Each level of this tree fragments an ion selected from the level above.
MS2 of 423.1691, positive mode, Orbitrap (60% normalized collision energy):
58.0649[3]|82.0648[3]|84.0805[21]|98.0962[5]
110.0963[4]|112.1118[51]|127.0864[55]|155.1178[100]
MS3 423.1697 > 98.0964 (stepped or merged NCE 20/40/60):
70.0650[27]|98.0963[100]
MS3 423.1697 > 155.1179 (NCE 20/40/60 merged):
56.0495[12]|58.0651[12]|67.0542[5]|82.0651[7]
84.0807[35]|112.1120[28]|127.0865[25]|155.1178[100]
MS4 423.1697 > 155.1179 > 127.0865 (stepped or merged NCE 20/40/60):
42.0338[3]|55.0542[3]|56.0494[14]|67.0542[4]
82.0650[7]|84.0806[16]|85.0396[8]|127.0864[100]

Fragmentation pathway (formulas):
C19H27N4O5S+ -(C13H15N3O5S)-> C6H12N+
C19H27N4O5S+ -(C11H12N2O4S)-> C8H15N2O+ -(C2H4)-> C6H11N2O+
{"adduct": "[M+H]+", "formula": "C19H26N4O5S", "smiles": "c1(S(=O)(=O)CCc2noc(C(=O)NCC3CCCN3CC)n2)ccc(OC)cc1", "name": "N-[(1-ETHYLPYRROLIDIN-2-YL)METHYL]-3-[2-(4-METHOXYBENZENESULFONYL)ETHYL]-1,2,4-OXADIAZOLE-5-CARBOXAMIDE"}
